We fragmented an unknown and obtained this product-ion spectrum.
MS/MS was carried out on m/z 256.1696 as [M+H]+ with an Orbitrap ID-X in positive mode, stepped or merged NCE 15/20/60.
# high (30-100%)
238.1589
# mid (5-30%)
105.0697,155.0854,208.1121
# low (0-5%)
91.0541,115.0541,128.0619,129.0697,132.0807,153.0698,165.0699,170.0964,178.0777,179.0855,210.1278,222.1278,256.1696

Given [M+H]+, one obtains M = 256.1696 - 1.0073 = 255.1623 Da.
Mass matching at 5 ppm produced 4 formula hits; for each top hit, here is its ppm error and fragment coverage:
C17H21NO 0.0 ppm, 89%
C7H19F2N7O +1.6 ppm, 85%
C14H22FNO2 -4.4 ppm, 6%
Fragment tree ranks C17H21NO first (0.0 ppm, RDBE 8).
The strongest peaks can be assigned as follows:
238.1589 C17H20N+, loss of water (H2O)
208.1121 C15H14N+, loss of C2H8O
155.0854 C12H11+, loss of C5H11NO
129.0697 C10H9+, loss of C7H13NO
105.0697 C8H9+, loss of C9H13NO
Observed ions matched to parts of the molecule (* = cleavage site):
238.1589 *C1(C#Cc2cccc(C)c2)CCCC2NCCC21
Annotated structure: UNII-3I7Q54OZV9 (C17H21NO), N1CCC2C1CCCC2(O)C#Cc1cccc(C)c1
